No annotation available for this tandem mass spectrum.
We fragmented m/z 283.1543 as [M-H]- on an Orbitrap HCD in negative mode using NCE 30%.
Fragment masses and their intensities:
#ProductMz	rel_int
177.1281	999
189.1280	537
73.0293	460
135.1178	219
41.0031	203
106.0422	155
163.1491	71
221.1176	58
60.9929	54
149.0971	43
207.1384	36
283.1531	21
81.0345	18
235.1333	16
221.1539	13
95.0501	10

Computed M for [M-H]-: 283.1543 + 1.0073 = 284.1616
We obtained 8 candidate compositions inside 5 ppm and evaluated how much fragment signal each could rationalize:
C9H25N4O4P +0.8 ppm, 99%
C8H21FN6O4 +2.6 ppm, 98%
C15H24O5 -2.8 ppm, 100%
Formula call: C15H24O5 | -2.8 ppm | RDBE 4
Here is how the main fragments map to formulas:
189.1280 C13H17O-, loss of C2H6O4
177.1281 C12H17O-, loss of C3H6O4
163.1491 C12H19-, loss of C3H4O5
135.1178 C10H15-, loss of C5H8O5
106.0422 C7H6O-, loss of C8H17O4
73.0293 C3H5O2-, loss of C12H18O3
41.0031 C2HO-, loss of C13H22O4
Fragment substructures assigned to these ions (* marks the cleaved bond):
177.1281 *CCC(C=CC=CCCC)C(*)CO
135.1178 *CCC(*)C=CC=CCCC
73.0293 *CC(=O)OC
Predicted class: Fatty acids and conjugates
So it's CCCC=CC=CC(CCC(=O)OC)C(CO)C(=O)O, which fits C15H24O5.
Isomers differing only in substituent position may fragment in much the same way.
